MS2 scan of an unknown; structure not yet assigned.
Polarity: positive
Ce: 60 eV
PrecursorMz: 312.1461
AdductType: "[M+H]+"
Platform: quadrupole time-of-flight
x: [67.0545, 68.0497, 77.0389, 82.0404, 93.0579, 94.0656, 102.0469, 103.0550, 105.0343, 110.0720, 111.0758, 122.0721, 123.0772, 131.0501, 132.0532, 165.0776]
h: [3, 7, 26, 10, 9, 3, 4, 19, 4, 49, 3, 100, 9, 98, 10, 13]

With [M+H]+ as the ion type, we get M = 312.1461 - 1.0073 = 311.1388.
Of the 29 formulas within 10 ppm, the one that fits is C16H17N5O2 (+1.9 ppm, RDBE 11).
Product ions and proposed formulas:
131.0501 C9H7O+, loss of C7H11N5O
122.0721 C6H8N3+, loss of C10H10N2O2
110.0720 C5H8N3+, loss of C11H10N2O2
103.0550 C8H7+, loss of C8H11N5O2
77.0389 C6H5+, loss of C10H13N5O2; phenyl
ID: C(NC(=O)NCc1cc2ccccc2o1)c1nnc2n1CCC2  FORMULA: C16H17N5O2
